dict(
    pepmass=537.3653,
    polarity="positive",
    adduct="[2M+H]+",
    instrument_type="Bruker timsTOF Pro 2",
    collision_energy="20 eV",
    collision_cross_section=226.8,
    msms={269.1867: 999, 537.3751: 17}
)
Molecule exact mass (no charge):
268.1787
What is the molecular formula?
C14H24N2O3
Ion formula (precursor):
C28H49N4O6+
Assign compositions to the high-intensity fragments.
269.1867 C14H25N2O3+
